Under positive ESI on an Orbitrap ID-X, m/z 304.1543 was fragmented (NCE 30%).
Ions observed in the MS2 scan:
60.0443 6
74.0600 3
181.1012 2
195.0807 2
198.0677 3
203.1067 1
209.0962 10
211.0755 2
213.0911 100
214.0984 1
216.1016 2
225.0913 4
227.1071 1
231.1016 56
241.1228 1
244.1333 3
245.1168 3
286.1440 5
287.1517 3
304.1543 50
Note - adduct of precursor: [M+H]+. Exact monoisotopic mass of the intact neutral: 303.1471. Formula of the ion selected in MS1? C17H22NO4+. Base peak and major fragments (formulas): 287.1517 C17H21NO3+; 286.1440 C17H20NO3+; 244.1333 C15H18NO2+; 231.1016 C14H15O3+; 225.0913 C15H13O2+; 213.0911 C14H13O2+; 209.0962 C15H13O+; 60.0443 C2H6NO+. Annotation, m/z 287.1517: C17H21NO3+. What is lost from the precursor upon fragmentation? H2O (water) to 286.1440. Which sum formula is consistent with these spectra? C17H21NO4. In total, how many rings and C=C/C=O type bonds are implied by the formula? 8. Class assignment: Amaryllidaceae alkaloids. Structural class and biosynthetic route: Alkaloids > Tyrosine alkaloids. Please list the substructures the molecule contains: alcohol; methoxy; benzene ring. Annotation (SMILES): COc1ccc2c3c1OC1CC(O)C=CC31CC[N+](C)([O-])C2. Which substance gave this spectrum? Galanthamine N-Oxide.
